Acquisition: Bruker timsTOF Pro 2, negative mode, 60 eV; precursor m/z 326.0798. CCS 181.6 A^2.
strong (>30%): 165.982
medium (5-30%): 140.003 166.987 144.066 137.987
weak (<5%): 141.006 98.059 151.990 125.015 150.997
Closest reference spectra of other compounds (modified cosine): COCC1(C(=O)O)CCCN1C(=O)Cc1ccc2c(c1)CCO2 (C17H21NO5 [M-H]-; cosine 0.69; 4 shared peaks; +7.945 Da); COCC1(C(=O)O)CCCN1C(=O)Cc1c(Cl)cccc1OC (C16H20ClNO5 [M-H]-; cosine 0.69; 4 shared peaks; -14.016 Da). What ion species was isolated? [M-H]-. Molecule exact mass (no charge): 327.0874. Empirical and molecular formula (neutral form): C15H18ClNO5. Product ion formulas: 165.982 C8H3ClO2-; 144.066 C6H10NO3-; 140.003 C7H5ClO-; 137.987 C7H3ClO-. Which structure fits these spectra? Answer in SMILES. COc1ccc(Cl)cc1CC(=O)N1CCOC(CC(=O)O)C1. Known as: 2-{4-[2-(5-chloro-2-methoxyphenyl)acetyl]morpholin-2-yl}acetic acid.
